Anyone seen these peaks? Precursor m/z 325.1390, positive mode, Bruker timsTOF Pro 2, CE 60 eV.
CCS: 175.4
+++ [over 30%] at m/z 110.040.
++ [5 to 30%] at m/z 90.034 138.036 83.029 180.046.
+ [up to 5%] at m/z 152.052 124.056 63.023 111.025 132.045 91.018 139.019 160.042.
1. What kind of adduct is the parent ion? [M+H]+
2. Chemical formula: C16H21FN2O2S
3. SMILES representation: C(C)(=O)Nc1cc(C(=O)N2CCSC(C(C)C)C2)ccc1F
